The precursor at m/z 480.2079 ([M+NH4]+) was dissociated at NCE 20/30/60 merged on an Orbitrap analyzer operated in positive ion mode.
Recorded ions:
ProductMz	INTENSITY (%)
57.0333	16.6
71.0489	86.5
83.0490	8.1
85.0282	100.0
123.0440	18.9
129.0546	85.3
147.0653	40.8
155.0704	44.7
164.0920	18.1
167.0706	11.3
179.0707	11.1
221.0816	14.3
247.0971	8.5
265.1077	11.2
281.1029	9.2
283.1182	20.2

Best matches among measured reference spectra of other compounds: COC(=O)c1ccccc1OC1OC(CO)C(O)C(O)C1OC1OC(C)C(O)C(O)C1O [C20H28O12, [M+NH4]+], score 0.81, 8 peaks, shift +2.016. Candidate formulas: C20H30O12 (+0.8 ppm), C16H33Cl2FN6O2S (-1.3 ppm), C19H26ClF3N6O2 (-3.7 ppm), C15H32Cl2N6O6 (-4.2 ppm), C23H28FN2O5P (+4.5 ppm); 132 CHNOPSFCl formulas within 5 ppm. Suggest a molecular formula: C20H30O12. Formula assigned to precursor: C20H34NO12+. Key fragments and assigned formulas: 129.0546 C6H9O3+, 85.0282 C4H5O2+, 71.0489 C4H7O+. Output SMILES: COc1ccc(OC2OC(COC3OC(C)C(O)C(O)C3O)C(O)C(O)C2O)cc1OC.
